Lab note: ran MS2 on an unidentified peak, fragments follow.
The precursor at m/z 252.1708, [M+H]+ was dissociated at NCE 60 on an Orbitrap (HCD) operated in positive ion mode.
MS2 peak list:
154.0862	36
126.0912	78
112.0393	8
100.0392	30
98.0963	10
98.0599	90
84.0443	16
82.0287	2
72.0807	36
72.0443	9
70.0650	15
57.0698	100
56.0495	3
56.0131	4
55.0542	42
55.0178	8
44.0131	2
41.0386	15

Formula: C13H21N3O2
Groups: amide, pyrrolidine
Smiles: n1c(C(C)(C)C)noc1CCC(=O)N1CCCC1
